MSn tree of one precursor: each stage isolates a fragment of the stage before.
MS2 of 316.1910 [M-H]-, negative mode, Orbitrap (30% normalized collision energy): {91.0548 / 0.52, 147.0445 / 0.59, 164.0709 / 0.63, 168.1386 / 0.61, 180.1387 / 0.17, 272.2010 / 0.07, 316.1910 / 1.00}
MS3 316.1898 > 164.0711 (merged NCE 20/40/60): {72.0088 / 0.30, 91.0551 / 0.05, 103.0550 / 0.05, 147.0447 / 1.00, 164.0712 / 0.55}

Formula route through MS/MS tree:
C19H26NO3- -(C10H16O)-> C9H10NO2-
Q: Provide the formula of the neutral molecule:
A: C19H27NO3
Q: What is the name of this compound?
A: nateglinide
Q: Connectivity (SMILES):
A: CC(C)C1CCC(C(=O)NC(Cc2ccccc2)C(=O)O)CC1
